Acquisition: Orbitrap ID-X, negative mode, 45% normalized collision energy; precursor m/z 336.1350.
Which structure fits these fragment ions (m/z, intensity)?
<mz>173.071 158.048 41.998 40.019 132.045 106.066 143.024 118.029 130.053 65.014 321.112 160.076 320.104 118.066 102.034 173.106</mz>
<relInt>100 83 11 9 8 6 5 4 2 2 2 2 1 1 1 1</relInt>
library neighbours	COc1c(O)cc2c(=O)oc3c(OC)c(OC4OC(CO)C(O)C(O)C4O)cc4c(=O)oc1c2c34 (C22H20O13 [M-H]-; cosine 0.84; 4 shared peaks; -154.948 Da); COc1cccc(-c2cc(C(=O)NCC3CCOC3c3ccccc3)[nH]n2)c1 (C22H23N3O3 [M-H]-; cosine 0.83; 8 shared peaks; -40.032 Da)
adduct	[M-H]-
formula	C19H19N3O3
rdbe	12
groups	amide, alcohol, methoxy, benzene ring, pyrazole
smiles	COc1cccc(-c2cc(C(=O)Nc3cc(CO)ccc3C)[nH]n2)c1
